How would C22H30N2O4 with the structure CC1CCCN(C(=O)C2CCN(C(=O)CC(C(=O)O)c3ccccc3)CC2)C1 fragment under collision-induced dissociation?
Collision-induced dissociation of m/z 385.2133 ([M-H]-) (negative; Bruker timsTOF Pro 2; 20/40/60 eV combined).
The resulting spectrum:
<mz>92.051 103.056 110.062 131.051 148.076 167.119 174.093 175.041 209.166 242.119 341.224 385.214</mz>
<intensity>4 33 31 17 2 7 18 50 3 9 100 69</intensity>
Collision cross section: 196.7
